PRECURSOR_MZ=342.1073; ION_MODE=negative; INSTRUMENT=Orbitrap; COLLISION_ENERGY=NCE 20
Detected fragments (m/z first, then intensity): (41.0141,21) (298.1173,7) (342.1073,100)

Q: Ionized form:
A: [M-H]-
Q: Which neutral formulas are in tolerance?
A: C7H18ClF4N7O2 (-0.3 ppm), C10H22N3O8P (+0.4 ppm), C15H16F3N3O3 (+0.6 ppm); 37 CHNOPSFCl formulas within 5 ppm
Q: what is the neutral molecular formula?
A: C15H16F3N3O3
Q: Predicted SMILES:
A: CC(C)(C)C(NC(=O)c1ccc(F)c(C(F)F)c1)c1noc(=O)[nH]1
